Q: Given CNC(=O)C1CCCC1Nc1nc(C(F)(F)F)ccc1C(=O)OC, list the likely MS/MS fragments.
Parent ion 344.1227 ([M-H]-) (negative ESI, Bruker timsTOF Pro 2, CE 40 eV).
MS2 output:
strong (above 30% of base peak): m/z 161.033 [C6H4F3N2-] 226.036 [C10H5F3N2O-] 227.044 [C10H6F3N2O-] 239.044 [C11H6F3N2O-] 312.097 [C14H13F3N3O2-]
medium (5-30%): m/z 187.012 200.020 [C8H3F3N2O-] 213.028 [C9H4F3N2O-] 219.039 [C8H6F3N2O2-] 227.080 [C11H10F3N2-] 237.065 [C12H8F3N2-] 253.060 [C12H8F3N2O-] 255.076 [C12H10F3N2O-] 281.054 [C13H8F3N2O2-]
weak (below 5%): m/z 189.028 [C7H4F3N2O-] 201.028 [C8H4F3N2O-]
Ion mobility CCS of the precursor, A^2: 174.8
